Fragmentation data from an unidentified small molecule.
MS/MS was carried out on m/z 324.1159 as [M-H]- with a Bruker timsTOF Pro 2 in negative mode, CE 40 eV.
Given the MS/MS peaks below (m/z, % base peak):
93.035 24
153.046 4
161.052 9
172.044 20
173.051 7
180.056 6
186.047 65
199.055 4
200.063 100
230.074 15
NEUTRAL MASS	325.1227
PRECURSOR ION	C18H15FN3O2-
FRAGMENTS	200.063 C11H7FN3-, 186.047 C10H5FN3-, 93.035 C6H5O-
FORMULA	C18H16FN3O2
RDBE	12
GROUPS	amide; benzene ring; pyrazole; aryl fluoride
NAME	3-(4-fluorophenyl)-N-(2-phenoxyethyl)-1H-pyrazole-4-carboxamide
SMILES	c1cccc(OCCNC(=O)c2c[nH]nc2-c2ccc(F)cc2)c1
